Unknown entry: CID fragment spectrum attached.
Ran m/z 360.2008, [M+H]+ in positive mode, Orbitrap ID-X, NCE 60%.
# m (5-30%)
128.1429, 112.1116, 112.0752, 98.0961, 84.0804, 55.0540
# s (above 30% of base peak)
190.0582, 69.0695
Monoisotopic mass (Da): 359.1933. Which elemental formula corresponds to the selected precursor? C16H25F3N5O+. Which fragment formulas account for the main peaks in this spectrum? 190.0582 C7H7F3N3+; 128.1429 C8H18N+; 112.1116 C7H14N+; 69.0695 C5H9+; 55.0540 C4H7+. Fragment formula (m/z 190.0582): C7H7F3N3+. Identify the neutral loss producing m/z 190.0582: C9H18N2O. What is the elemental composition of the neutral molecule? C16H24F3N5O. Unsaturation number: 6. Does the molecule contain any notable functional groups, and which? urea; pyrimidine; trifluoromethyl. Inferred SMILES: FC(F)(F)c1ccnc(NCCNC(=O)N2CCCC(C)(C)CC2)n1.
